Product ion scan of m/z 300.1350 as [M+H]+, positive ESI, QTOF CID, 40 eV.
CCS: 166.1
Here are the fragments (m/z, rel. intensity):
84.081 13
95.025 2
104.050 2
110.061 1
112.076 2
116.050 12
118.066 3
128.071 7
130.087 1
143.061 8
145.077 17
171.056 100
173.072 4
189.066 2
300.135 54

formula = C16H17N3O3
smiles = O=C(O)C1CCCN(C(=O)c2cncn2-c2ccccc2)C1
